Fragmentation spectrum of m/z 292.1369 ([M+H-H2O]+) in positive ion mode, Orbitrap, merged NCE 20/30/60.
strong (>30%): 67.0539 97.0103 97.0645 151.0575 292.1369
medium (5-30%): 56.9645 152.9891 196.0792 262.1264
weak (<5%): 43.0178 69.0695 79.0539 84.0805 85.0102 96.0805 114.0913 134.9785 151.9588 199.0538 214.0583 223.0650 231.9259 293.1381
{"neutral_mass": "309.1399", "formula": "C16H23NO3S", "fragments": "262.1264 C15H20NOS+, 151.0575 C9H11S+, 97.0645 C6H9O+, 97.0103 C5H5S+, 67.0539 C5H7+", "groups": "amide; alcohol; thiophene", "smiles": "O=C(NCC1(O)CCOCC1)C1(c2cccs2)CCCC1"}
